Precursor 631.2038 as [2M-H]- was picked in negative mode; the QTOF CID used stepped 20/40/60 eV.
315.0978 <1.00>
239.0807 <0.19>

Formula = C16H16N2O5
Fragments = 315.0978 C16H15N2O5-, 239.0807 C14H11N2O2-
Smiles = COc1cc(C)cnc1C(=O)N1CCc2occc2C1C(=O)O
